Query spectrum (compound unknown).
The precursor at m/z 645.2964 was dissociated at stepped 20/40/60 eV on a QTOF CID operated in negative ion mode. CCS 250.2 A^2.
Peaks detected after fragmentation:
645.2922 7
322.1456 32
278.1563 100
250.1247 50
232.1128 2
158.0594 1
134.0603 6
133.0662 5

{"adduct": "[2M-H]-", "neutral_mass": "323.1521", "precursor_ion": "C40H41N2O6-", "fragments": "322.1456 C20H20NO3-; 278.1563 C19H20NO-; 250.1247 C17H16NO-; 134.0603 C8H8NO-", "formula": "C20H21NO3", "rdbe": "11", "groups": "carboxylic acid; amide; benzene ring", "smiles": "Cc1ccccc1C1(NC(=O)c2cccc(CC(=O)O)c2)CCC1"}
